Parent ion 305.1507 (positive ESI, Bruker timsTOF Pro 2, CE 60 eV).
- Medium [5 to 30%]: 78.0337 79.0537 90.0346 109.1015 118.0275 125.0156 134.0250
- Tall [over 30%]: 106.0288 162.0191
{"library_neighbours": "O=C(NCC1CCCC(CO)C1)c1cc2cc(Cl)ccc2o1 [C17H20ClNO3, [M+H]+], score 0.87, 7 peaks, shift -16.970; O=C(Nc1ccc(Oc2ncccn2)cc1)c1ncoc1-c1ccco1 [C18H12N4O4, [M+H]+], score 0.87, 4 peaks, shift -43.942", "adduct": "[M+H]+", "formula": "C16H20N2O4", "fragments": "162.0191 C8H4NO3+; 134.0250 C7H4NO2+; 109.1015 C8H13+; 106.0288 C6H4NO+; 90.0346 C6H4N+; 79.0537 C6H7+", "smiles": "CC1CCC(O)(CNC(=O)c2cccc3oc(=O)[nH]c23)CC1"}
